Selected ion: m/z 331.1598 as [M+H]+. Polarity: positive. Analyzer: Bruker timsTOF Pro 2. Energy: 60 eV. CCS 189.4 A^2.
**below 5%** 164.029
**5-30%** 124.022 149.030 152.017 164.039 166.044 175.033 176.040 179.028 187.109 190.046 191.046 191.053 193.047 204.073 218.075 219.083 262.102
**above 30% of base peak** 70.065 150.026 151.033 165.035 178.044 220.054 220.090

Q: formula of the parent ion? C17H23N4OS+. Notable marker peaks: 70.065 = pyrrolinium (proline/pyrrolidine immonium). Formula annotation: C17H22N4OS. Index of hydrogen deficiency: 9. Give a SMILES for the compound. s1c(N2CCCC2)nc2ccc(NC(=O)CC3CCCN3)cc12.
